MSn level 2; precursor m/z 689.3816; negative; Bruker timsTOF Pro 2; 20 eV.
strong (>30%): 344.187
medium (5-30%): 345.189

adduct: [2M-H]-
formula: C20H27NO4
